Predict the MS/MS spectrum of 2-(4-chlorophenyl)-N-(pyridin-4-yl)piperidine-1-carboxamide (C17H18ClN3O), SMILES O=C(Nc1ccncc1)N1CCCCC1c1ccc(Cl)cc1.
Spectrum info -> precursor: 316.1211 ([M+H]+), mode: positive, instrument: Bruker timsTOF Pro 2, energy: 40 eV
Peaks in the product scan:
82.0650[88]
95.0604[226]
121.0400[999]
125.0157[365]
144.0937[67]
151.0315[170]
179.0569[66]
194.0738[76]
196.0890[60]
222.0686[113]
